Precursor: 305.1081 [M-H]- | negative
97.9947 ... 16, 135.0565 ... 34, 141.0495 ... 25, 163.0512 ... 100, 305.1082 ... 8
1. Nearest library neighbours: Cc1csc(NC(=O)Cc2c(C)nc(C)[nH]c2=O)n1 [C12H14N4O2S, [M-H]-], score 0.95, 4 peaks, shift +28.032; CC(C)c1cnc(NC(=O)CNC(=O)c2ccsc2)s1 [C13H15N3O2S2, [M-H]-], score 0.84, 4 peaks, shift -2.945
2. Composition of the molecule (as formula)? C14H18N4O2S
3. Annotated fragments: 163.0512 C8H7N2O2-; 141.0495 C6H9N2S-; 135.0565 C7H7N2O-
4. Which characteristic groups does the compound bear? amide; thiazole; pyrimidine
5. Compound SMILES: Cc1nc(C)c(CC(=O)Nc2nc(C(C)C)cs2)c(=O)[nH]1
6. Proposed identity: 2-(2,4-dimethyl-6-oxo-1,6-dihydropyrimidin-5-yl)-N-[4-(propan-2-yl)-1,3-thiazol-2-yl]acetamide
7. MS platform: Bruker timsTOF Pro 2
8. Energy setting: 20/40/60 eV combined
9. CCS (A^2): 177.6
